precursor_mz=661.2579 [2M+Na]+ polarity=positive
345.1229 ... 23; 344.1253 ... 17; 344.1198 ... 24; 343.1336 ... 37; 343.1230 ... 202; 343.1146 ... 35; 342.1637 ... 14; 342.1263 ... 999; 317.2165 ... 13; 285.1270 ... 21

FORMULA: C16H21N3O2S
INSTRUMENT: Bruker timsTOF Pro 2
COLLISION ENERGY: 60 eV
CCS: 253.3
